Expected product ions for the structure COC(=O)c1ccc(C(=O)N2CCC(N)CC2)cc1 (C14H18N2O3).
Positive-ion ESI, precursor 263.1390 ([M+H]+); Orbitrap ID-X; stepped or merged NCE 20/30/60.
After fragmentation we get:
103.018(15.7%) <C7H3O+>
120.021(3.1%) <C7H4O2+>
135.044(17.1%) <C8H7O2+>
153.055(4.5%)
163.039(100.0%) <C9H7O3+>
246.112(60.5%) <C14H16NO3+>
263.139(15.3%) <C14H19N2O3+>
